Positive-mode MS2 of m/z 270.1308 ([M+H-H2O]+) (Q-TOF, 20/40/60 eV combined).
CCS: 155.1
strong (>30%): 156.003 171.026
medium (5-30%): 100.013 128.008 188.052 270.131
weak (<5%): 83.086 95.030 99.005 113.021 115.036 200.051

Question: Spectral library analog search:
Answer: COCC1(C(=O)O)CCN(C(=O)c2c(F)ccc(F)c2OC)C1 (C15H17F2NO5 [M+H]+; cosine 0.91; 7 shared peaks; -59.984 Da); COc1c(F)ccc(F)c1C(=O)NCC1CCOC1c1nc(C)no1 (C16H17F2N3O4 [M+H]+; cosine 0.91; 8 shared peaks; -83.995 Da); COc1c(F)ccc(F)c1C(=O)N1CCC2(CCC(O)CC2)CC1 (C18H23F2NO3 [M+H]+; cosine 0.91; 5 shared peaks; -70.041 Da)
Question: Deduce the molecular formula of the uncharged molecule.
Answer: C14H19F2NO3
Question: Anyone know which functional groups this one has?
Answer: amide; alcohol; methoxy; benzene ring; aryl fluoride
Question: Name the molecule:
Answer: 3,6-difluoro-N-(3-hydroxy-4-methylpentyl)-2-methoxybenzamide
Question: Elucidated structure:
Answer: COc1c(F)ccc(F)c1C(=O)NCCC(O)C(C)C
